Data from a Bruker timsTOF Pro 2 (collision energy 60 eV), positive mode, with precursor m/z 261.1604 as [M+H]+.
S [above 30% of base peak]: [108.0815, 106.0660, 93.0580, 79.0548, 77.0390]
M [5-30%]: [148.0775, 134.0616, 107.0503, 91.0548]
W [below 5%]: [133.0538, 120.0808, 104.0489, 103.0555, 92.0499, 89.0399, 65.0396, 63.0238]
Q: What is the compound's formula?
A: C15H20N2O2
Q: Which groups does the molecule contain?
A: amide; benzene ring
Q: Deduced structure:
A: C1CC(C)(NC(=O)c2cccc(NC(C)=O)c2C)C1
Q: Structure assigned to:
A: 3-acetamido-2-methyl-N-(1-methylcyclobutyl)benzamide
